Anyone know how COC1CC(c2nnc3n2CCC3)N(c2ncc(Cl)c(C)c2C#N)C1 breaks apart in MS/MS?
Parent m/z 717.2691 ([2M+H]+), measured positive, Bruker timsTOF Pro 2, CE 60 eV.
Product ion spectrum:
Intermediate (5–30 %) at m/z 110.0724 [C5H8N3+], 218.0483 [C11H9ClN3+].
Dominant (> 30 %) at m/z 250.0747 [C12H13ClN3O+], 359.1390 [C17H20ClN6O+].
CCS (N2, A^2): 245.9
